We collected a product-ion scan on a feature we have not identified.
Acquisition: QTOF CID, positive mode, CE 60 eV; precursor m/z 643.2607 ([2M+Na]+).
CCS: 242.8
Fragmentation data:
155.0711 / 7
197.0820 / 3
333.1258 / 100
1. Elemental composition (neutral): C15H22N2O3S
2. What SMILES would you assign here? CCN(CC)S(=O)(=O)CC(=O)N1CCc2ccc(C)cc21
